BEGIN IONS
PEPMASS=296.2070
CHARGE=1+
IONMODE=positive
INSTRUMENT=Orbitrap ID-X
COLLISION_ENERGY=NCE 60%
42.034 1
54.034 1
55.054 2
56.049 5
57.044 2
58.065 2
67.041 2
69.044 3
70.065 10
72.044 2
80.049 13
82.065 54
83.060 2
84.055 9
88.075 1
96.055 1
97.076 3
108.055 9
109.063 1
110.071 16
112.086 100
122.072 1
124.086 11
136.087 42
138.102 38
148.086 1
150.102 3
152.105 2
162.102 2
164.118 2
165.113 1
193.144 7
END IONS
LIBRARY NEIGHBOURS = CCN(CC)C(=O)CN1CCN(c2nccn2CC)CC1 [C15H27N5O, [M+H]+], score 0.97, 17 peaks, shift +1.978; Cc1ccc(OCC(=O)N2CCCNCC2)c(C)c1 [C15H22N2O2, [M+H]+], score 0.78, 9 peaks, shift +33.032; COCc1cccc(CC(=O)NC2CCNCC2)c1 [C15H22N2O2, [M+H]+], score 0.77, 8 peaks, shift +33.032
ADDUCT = [M+H]+
CANDIDATE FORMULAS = C13H29NO6 (+0.8 ppm), C9H26ClN9 (-0.8 ppm), C14H25N5O2 (-3.7 ppm), C12H24F3N5 (+4.5 ppm)
FORMULA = C14H25N5O2
SMILES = CCn1ccnc1N1CCN(CC(=O)NCCOC)CC1
